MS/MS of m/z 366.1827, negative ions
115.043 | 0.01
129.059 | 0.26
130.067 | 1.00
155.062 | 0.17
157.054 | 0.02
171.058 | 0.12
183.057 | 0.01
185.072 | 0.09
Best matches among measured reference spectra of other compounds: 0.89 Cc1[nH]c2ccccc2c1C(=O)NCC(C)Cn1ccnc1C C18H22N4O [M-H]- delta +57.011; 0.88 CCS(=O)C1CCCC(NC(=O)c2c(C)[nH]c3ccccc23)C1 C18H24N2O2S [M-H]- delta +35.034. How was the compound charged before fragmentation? [M-H]-. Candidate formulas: C21H25N3O3 (+1.0 ppm), C16H28F3N3OS (-1.5 ppm), C12H30N7O2PS (-5.3 ppm), C14H30FN5OS2 (+6.5 ppm), C18H35Cl2NS (+8.9 ppm); 48 CHNOPSFCl formulas within 10 ppm. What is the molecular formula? C21H25N3O3. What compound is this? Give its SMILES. c1(C(CNC(=O)c2c(C)[nH]c3ccccc23)N2CCOCC2)ccc(C)o1. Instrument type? Bruker timsTOF Pro 2. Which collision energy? 60 eV. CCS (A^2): 194.4.
